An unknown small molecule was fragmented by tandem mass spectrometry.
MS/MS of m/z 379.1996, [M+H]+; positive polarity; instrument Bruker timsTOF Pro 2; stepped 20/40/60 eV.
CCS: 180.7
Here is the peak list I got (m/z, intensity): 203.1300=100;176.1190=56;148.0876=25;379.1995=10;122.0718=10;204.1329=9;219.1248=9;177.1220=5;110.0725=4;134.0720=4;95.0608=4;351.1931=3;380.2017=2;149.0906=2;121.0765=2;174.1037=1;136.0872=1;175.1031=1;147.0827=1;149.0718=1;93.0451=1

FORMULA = C19H22N8O
NAME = N-[1-(6-methylpyridazin-3-yl)piperidin-3-yl]-2-(5-phenyl-2H-1,2,3,4-tetrazol-2-yl)acetamide
SMILES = Cc1ccc(N2CCCC(NC(=O)Cn3nnc(-c4ccccc4)n3)C2)nn1
